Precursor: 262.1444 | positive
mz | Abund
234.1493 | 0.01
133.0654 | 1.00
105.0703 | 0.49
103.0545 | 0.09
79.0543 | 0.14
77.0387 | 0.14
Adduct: [M+H-NH3]+
Neutral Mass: 278.1630
Formula: C15H22N2O3
Fragments: 133.0654 C9H9O+; 105.0703 C8H9+; 103.0545 C8H7+; 77.0387 C6H5+
Diagnostic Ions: 77.0387 = phenyl
Smiles: C(=O)(c1cccc(C)c1C)N(CCOC)C(C)C(N)=O
Instrument: Bruker timsTOF Pro 2
Collision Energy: 20/40/60 eV combined
Ccs: 157.2
